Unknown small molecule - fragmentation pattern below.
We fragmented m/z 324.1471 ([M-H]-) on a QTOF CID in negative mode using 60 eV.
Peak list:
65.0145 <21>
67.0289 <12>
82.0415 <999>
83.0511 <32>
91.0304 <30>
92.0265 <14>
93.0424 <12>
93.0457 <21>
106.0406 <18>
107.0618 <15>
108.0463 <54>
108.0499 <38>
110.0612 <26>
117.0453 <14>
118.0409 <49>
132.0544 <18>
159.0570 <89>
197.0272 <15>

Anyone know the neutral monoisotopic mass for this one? 325.1539. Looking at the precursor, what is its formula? C17H18N5O2-. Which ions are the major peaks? 159.0570 C9H7N2O-, 118.0409 C6H4N3-, 82.0415 C3H4N3-. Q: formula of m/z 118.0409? C6H4N3-. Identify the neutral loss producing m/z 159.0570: C8H11N3O. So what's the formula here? C17H19N5O2. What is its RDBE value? 11. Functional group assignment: urea; pyridine; furan; pyrazole. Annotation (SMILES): Cc1ccc(Cn2nccc2NC(=O)NC(C)c2ccccn2)o1.
